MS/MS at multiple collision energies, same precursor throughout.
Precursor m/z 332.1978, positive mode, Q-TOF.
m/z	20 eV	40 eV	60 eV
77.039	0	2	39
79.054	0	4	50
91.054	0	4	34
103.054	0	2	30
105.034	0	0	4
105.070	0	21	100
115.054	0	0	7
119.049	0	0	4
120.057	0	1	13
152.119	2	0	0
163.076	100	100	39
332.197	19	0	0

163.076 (C10H11O2+) is most intense at low collision energy but is overtaken by 105.070 (C8H9+) at high collision energy.
What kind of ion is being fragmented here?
[M+H]+
What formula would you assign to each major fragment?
163.076 C10H11O2+, 120.057 C6H6N3+, 105.070 C8H9+, 103.054 C8H7+, 91.054 C7H7+, 79.054 C6H7+, 77.039 C6H5+
What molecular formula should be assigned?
C18H25N3O3
Which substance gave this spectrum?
1-[1-(4-methoxy-3,5-dimethylbenzoyl)piperidin-4-yl]imidazolidin-2-one
Canonical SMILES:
COc1c(C)cc(C(=O)N2CCC(N3CCNC3=O)CC2)cc1C
